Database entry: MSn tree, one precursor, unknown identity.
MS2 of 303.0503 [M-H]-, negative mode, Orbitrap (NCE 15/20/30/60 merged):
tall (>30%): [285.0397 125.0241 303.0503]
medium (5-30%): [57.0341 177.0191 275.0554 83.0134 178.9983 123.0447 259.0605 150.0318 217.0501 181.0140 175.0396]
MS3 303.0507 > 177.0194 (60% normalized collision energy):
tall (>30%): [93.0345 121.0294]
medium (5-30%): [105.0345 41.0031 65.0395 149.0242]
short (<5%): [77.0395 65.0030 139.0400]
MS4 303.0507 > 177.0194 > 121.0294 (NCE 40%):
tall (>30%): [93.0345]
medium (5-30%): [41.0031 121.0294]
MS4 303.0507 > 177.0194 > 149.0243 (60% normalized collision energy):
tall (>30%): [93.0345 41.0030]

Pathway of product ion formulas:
C15H11O7- -(C6H6O3)-> C9H5O4- -(C2O2)-> C7H5O2-
C15H11O7- -(C6H6O3)-> C9H5O4- -(CO)-> C8H5O3-
Q: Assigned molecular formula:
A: C15H12O7
Q: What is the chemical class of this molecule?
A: Phenylpropanoids and polyketides > Flavonoids > Flavans
Q: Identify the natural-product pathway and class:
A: Shikimates and Phenylpropanoids; Flavonoids
Q: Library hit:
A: Taxifolin
Q: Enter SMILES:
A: O=C1c2c(O)cc(O)cc2OC(c2ccc(O)c(O)c2)C1O
Q: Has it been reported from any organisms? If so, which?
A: Silybum marianum, Pinus sylvestris, Acacia mearnsii, Acacia carneorum, among others
